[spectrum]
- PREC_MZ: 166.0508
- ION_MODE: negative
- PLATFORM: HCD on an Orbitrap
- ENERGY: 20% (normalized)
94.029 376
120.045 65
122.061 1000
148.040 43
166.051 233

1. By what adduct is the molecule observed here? [M-H]-
2. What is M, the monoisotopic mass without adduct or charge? 167.0582
3. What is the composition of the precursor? C8H8NO3-
4. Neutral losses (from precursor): H2O (water) to 148.040, CO2 (carbon dioxide) to 122.061, CH2O2 (formic acid (or H2O + CO)) to 120.045
5. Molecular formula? C8H9NO3
6. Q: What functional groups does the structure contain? carboxylic acid, pyridine
7. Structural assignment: c1(=O)ccc(CCC(=O)O)c[nH]1
